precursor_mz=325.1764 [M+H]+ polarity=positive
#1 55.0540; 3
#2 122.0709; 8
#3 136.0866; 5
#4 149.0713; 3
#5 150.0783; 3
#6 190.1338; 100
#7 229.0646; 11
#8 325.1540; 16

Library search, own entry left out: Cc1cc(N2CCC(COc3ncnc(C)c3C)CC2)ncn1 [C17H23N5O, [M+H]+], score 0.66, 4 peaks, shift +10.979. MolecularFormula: C17H20N6O. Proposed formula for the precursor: C17H21N6O+. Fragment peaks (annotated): 190.1338 C11H16N3+; 136.0866 C7H10N3+; 122.0709 C6H8N3+; 55.0540 C4H7+. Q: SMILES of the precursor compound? Cc1cnc(N2CCC(COc3ccc4nccn4n3)CC2)nc1. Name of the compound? 2-[4-({imidazo[1,2-b]pyridazin-6-yloxy}methyl)piperidin-1-yl]-5-methylpyrimidine. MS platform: Orbitrap ID-X. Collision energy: stepped or merged NCE 20/30/60.
